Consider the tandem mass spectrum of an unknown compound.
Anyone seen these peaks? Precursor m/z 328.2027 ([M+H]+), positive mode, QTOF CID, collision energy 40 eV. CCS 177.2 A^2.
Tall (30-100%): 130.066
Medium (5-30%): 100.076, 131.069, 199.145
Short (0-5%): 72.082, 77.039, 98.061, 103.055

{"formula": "C19H25N3O2", "groups": "amide; methoxy; tertiary amine; benzene ring; indole; pyrrolidine", "smiles": "N1(C(=O)C2CC(OC)CN2Cc2cccc3cc[nH]c23)CCCC1"}
